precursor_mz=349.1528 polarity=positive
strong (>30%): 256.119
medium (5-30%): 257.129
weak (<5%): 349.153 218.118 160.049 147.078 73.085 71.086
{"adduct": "[M+Na]+", "formula": "C19H22N2O3", "fragments": "256.119 C13H17N2NaO2+; 218.118 C13H16NO2+; 160.049 C8H9NaO2+", "smiles": "CC(C)(CNC(=O)c1ccc(COc2ccccc2)cc1)C(N)=O", "instrument": "Bruker timsTOF Pro 2", "collision_energy": "40 eV", "ccs": "199.8"}
